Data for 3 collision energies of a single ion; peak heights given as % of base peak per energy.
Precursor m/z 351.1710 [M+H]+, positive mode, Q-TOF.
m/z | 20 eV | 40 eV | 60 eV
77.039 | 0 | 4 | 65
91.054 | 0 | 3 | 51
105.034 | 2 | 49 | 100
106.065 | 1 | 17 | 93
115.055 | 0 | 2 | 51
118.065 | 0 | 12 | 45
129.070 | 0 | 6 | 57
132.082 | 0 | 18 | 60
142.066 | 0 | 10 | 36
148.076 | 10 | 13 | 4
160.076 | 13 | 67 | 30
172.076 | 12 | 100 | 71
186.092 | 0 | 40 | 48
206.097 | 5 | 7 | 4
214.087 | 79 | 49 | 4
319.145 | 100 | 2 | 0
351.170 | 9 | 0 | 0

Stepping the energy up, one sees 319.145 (C20H19N2O2+) lose its lead to 105.034 (C7H5O+).
Formula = C21H22N2O3
Smiles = COCc1ccccc1NC(=O)CCCc1ncc(-c2ccccc2)o1
